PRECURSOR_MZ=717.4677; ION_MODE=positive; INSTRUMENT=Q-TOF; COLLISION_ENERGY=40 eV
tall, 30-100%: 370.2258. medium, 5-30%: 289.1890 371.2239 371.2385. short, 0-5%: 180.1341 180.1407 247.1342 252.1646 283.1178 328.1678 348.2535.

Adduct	[2M+Na]+
Formula	C17H31F2N3O2
Fragments	289.1890 C15H26N2NaO2+
Groups	alcohol; tertiary amine; urea; piperidine
Smiles	CC(CO)(NC(=O)NC1CCN(CC(F)F)CC1)C1CCCCC1
